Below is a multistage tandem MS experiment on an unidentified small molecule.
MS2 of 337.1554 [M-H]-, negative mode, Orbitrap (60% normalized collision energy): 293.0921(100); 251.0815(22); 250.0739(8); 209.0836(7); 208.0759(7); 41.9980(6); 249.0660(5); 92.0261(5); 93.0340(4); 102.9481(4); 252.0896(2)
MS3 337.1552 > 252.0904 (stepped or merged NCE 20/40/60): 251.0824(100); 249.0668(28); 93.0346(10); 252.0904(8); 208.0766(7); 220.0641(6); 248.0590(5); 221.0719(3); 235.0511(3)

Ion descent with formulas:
C20H21N2O3- -(C5H9O)-> C15H12N2O2-
- Formula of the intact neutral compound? C20H22N2O3
- Name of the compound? N-(1-acetyl-2,3-dihydro-1H-indol-6-yl)-4-(propan-2-yloxy)benzamide
- Structure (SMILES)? CC(=O)N1CCc2ccc(NC(=O)c3ccc(OC(C)C)cc3)cc21
